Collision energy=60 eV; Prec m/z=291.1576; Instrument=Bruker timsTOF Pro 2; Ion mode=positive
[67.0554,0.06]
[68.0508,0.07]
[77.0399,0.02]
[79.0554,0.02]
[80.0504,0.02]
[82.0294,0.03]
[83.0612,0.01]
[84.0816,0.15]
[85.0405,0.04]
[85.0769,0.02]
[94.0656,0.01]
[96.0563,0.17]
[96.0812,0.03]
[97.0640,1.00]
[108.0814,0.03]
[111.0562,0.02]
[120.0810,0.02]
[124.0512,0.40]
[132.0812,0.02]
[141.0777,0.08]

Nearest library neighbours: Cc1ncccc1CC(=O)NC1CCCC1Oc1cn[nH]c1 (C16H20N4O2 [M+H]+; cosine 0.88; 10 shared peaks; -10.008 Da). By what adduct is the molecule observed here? [M+H]+. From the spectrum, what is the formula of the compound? C13H18N6O2. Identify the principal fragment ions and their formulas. 141.0777 C5H9N4O+, 124.0512 C5H6N3O+, 97.0640 C6H9O+, 96.0563 C4H6N3+, 85.0405 C3H5N2O+, 84.0816 C5H10N+, 68.0508 C4H6N+, 67.0554 C5H7+. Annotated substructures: amide; pyrazole. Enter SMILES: Cn1nncc1CC(=O)NC1CCCC1Oc1cn[nH]c1.
